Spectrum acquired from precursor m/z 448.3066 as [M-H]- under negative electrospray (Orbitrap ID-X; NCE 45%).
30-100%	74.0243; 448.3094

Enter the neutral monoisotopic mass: 449.3141
Empirical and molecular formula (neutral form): C26H43NO5
Peak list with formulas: 74.0243 C2H4NO2-
Name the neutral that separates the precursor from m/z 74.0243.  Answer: C24H38O3
Calculate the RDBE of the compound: 6
Which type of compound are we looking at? Steroids and steroid derivatives / Bile acids, alcohols and derivatives
NP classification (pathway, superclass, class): Terpenoids > Steroids
Assigned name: Glycodeoxycholic acid
Predicted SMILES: CC(CCC(=O)NCC(=O)O)C1CCC2C3CCC4CC(O)CCC4(C)C3CC(O)C12C
Taxa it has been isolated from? Streptomyces nigra, Caenorhabditis elegans
